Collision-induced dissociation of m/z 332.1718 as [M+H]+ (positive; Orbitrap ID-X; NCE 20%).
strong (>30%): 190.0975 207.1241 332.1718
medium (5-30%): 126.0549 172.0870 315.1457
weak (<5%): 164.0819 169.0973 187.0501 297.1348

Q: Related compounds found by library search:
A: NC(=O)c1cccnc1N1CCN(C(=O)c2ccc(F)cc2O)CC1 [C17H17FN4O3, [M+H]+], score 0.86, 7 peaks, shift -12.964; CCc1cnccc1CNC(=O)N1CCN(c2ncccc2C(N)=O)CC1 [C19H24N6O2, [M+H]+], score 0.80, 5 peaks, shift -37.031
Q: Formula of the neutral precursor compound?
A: C16H21N5O3
Q: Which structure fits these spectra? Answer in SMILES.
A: NC(=O)c1cccnc1N1CCN(C(=O)C2CCNC(=O)C2)CC1
